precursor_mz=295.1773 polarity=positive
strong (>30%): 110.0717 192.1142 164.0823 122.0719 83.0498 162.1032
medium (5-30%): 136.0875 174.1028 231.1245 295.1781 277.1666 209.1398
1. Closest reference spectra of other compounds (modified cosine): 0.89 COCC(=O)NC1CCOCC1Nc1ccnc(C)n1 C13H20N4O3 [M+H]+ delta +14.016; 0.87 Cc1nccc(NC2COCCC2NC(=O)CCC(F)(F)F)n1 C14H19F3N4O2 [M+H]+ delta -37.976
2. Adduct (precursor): [M+H]+
3. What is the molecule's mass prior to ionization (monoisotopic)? 294.1692
4. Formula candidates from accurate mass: C14H22N4O3 (+2.8 ppm), C13H27ClN2O3 (-3.4 ppm), C12H24F2N4S (+3.6 ppm), C8H23N8O2P (+6.3 ppm), C11H26N4O3S (-8.6 ppm); 14 CHNOPSFCl formulas within 10 ppm
5. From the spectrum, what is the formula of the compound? C14H22N4O3
6. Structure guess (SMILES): CCOCC(=O)NC1CCOCC1Nc1ccnc(C)n1
7. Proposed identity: 2-ethoxy-N-[(3S,4S)-3-[(2-methylpyrimidin-4-yl)amino]oxan-4-yl]acetamide
8. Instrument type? Bruker timsTOF Pro 2
9. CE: 40 eV
10. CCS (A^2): 173.0
